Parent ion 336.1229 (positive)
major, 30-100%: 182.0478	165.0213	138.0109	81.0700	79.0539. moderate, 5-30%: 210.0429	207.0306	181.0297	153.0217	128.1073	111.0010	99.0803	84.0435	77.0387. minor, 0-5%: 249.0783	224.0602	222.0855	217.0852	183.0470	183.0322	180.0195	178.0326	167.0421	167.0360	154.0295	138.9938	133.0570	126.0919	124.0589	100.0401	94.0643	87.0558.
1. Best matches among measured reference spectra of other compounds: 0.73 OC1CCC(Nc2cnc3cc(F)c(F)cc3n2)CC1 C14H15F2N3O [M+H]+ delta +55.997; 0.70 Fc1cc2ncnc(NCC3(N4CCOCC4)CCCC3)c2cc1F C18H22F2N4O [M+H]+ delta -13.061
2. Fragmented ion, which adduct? [M+H]+
3. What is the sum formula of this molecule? C15H18ClN5O2
4. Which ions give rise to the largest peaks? 128.1073 C7H14NO+, 81.0700 C6H9+, 79.0539 C6H7+
5. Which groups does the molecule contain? amide, benzene ring, aryl chloride
6. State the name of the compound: 2-[5-(4-chlorophenyl)-2H-1,2,3,4-tetrazol-2-yl]-N-(5,5-dimethyloxolan-3-yl)acetamide
7. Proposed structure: CC1(C)CC(NC(=O)Cn2nnc(-c3ccc(Cl)cc3)n2)CO1
8. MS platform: Bruker timsTOF Pro 2
9. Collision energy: 40 eV
10. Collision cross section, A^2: 185.0
